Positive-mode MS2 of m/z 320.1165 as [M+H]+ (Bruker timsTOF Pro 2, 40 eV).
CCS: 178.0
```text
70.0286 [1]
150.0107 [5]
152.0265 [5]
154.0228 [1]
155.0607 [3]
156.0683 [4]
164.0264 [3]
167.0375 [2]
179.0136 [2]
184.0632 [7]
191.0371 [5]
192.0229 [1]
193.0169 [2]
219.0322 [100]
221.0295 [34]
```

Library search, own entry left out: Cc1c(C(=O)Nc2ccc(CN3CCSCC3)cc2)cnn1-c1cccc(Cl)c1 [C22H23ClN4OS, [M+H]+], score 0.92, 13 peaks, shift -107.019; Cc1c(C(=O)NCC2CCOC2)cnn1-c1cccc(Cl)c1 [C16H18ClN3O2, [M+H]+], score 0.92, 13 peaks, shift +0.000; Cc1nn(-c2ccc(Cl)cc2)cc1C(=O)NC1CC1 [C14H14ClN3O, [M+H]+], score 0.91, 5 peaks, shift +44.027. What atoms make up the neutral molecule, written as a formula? C16H18ClN3O2. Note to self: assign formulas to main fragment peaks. 219.0322 C11H8ClN2O+, 191.0371 C10H8ClN2+, 156.0683 C10H8N2+. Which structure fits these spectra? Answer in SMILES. Cc1c(C(=O)N2CCOCC2C)cnn1-c1ccc(Cl)cc1. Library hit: 4-[1-(4-chlorophenyl)-5-methyl-1H-pyrazole-4-carbonyl]-3-methylmorpholine.
